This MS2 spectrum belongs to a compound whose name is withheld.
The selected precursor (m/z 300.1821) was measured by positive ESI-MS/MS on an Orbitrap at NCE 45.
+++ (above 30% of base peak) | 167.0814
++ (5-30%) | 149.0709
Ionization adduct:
[M+H]+
What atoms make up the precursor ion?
C16H22N5O+
Anyone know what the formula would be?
C16H21N5O
How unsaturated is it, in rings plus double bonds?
9
Output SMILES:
O=C(c1cn2c(n1)CCCC2)N1CCC(c2ccn[nH]2)CC1
